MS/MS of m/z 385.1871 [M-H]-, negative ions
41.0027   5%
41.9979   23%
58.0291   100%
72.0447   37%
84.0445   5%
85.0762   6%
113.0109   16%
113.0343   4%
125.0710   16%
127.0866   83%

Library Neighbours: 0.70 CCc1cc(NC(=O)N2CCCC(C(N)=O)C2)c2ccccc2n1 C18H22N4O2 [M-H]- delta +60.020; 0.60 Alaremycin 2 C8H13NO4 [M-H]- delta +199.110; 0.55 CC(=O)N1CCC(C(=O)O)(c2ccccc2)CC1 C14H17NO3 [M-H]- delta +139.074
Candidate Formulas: C18H28F2N4OS (-2.1 ppm), C20H26N4O4 (-2.7 ppm), C13H31N4O7P (+3.5 ppm); 39 CHNOPSFCl formulas within 5 ppm
Formula: C20H26N4O4
Fragments: 127.0866 C6H11N2O-, 125.0710 C6H9N2O-, 72.0447 C3H6NO-, 58.0291 C2H4NO-, 41.9979 CNO-
Rdbe: 10
Smiles: O=C(NC(C)C(=O)OC)N1CCN(C(=O)CCc2c[nH]c3ccccc23)CC1
Instrument: Orbitrap ID-X
Collision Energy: NCE 60%
